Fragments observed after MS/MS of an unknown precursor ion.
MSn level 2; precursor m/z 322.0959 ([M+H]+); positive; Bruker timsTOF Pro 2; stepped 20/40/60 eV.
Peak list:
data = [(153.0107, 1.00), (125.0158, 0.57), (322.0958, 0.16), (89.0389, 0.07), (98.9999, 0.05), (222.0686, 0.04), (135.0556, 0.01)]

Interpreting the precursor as [M+H]+ gives M = 322.0959 - 1.0073, i.e. 321.0886 Da.
Formula: C15H16ClN3O3, +1.9 ppm, RDBE 9 (one of 66 candidates at 10 ppm).
Fragment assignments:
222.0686 C12H13ClNO+, loss of C3H4N2O2
153.0107 C8H6ClO+, loss of C7H11N3O2
125.0158 C7H6Cl+, loss of C8H11N3O3; chlorobenzyl
89.0389 C7H5+, loss of C8H12ClN3O3
Bond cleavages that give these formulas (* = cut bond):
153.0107 *C(=O)c1cc(Cl)ccc1C
125.0158 *c1cc(Cl)ccc1C
89.0389 *c1ccc(C)c(*)c1
The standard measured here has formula C15H16ClN3O3 and structure Cc1ccc(Cl)cc1C(=O)NC1COCC1Oc1cn[nH]c1.
